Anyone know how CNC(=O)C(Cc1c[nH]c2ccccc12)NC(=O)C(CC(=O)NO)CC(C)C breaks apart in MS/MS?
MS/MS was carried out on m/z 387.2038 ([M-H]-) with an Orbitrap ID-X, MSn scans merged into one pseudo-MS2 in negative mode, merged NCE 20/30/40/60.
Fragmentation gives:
41.998 : 63
84.009 : 13
96.009 : 4
109.017 : 2
111.033 : 6
129.058 : 4
130.066 : 4
154.087 : 100
168.054 : 4
168.103 : 26
169.098 : 3
216.114 : 38
225.124 : 21
354.181 : 4
387.202 : 13
